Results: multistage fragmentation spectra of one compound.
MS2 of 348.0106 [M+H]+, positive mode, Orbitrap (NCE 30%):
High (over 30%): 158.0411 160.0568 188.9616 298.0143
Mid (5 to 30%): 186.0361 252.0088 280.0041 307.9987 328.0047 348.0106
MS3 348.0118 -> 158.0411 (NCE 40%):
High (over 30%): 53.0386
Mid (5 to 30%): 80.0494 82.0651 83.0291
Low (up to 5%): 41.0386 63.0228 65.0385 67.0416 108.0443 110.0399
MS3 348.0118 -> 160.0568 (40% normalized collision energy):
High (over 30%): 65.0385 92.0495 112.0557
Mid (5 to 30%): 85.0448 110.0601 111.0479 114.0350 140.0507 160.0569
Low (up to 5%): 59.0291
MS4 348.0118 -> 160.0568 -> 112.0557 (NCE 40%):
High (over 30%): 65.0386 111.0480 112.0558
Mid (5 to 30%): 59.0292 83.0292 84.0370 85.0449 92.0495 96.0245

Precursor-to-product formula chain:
C13H10Cl2F2N3O2+ -(C6H4Cl2N2O)-> C7H6F2NO+
C13H10Cl2F2N3O2+ -(C6H2Cl2N2O)-> C7H8F2NO+ -(CHFO)-> C6H7FN+
Empirical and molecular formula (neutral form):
C13H9Cl2F2N3O2
SMILES:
O=C(Nc1ncc(Cl)cc1Cl)c1oc(C2CC2)nc1C(F)F
